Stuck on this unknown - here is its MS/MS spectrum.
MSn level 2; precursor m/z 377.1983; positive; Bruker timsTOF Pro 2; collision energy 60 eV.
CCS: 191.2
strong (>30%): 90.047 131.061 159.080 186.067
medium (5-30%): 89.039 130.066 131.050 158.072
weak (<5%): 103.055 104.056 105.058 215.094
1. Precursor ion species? [M+H]+
2. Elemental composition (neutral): C22H24N4O2
3. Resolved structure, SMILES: c1ccc(CCC2CN(C(=O)Cc3ccc(-n4cnnc4)cc3)CCO2)cc1
